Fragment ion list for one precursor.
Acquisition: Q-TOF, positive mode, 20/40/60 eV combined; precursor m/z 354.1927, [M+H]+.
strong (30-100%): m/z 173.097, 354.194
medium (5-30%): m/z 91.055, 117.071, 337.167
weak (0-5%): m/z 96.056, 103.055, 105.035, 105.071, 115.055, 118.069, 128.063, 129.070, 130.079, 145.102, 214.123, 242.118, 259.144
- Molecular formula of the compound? C19H23N5O2
- Which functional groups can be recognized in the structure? amide, benzene ring
- Structure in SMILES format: Cc1nnc2n1CC(C(N)=O)N(C(=O)c1ccc(C3CCCC3)cc1)C2
